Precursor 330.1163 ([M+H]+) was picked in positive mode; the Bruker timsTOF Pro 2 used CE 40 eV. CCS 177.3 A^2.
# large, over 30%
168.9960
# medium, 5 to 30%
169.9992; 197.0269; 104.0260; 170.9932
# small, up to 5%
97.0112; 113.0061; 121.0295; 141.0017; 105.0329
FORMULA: C18H19NO3S
FRAGMENTS: 197.0269 C9H9O3S+; 168.9960 C7H5O3S+; 104.0260 C7H4O+; 97.0112 C5H5S+
SMILES: CCS(=O)(=O)c1ccccc1C(=O)Nc1ccc2c(c1)CCC2
